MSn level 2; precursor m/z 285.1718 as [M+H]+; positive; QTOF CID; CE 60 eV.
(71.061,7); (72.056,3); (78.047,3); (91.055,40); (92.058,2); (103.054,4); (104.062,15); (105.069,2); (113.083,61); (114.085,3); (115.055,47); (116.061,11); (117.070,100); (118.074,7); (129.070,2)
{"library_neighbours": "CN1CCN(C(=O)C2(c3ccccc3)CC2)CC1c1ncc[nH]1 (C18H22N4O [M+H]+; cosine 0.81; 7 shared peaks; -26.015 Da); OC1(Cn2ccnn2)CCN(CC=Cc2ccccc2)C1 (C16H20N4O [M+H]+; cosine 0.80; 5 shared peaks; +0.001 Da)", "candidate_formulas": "C8H22ClFN8 (+1.8 ppm), C16H20N4O (+2.9 ppm), C12H25FO6 (+3.5 ppm), C9H17FN10 (+8.3 ppm), C13H26F2O2S (+8.3 ppm); 16 CHNOPSFCl formulas within 10 ppm", "formula": "C16H20N4O", "fragments": "117.070 C9H9+; 115.055 C9H7+; 113.083 C4H9N4+", "diagnostic_ions": "91.055 = benzyl/tropylium", "smiles": "Cc1nc(NC(=O)Cc2ccc(C3CCC3)cc2)nn1C"}
